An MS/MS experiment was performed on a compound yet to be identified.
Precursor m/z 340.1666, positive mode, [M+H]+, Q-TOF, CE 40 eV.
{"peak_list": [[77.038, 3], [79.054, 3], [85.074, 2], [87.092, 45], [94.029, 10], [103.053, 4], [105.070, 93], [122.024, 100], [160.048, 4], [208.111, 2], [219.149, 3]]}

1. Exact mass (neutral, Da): 339.1583
2. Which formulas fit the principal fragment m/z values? 122.024 C6H4NO2+; 105.070 C8H9+; 103.053 C8H7+; 94.029 C5H4NO+; 87.092 C4H11N2+
3. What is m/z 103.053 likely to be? C8H7+
4. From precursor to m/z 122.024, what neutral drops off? C13H18N2O
5. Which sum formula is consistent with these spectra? C19H21N3O3
6. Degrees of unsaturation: 11
7. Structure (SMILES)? Cc1cccc(CC(=O)N2CCN(C(=O)c3ccc(=O)[nH]c3)CC2)c1
